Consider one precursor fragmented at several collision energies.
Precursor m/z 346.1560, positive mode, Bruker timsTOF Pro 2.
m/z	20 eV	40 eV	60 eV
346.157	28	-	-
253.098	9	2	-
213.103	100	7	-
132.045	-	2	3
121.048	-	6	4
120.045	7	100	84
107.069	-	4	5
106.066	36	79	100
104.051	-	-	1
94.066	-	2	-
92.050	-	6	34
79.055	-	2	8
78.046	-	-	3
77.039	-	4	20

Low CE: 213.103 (C13H13N2O+) most intense. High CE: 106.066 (C7H8N+) most intense.
ADDUCT: [M+H]+
FRAGMENTS: 213.103 C13H13N2O+; 120.045 C7H6NO+; 106.066 C7H8N+; 92.050 C6H6N+; 77.039 C6H5+
FORMULA: C21H19N3O2
SMILES: O=C(CNc1ccccc1)Nc1ccc(C(=O)Nc2ccccc2)cc1
NAME: N-phenyl-4-[2-(phenylamino)acetamido]benzamide
